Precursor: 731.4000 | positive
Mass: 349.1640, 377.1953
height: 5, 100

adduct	[2M+Na]+
neutral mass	354.2056
formula	C20H26N4O2
smiles	[nH]1ccc(C(=O)N2CC3CCCC3(c3nnc(CC)o3)C2)c1C1CCC1
instrument	Bruker timsTOF Pro 2
collision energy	20/40/60 eV combined
ccs	267.4
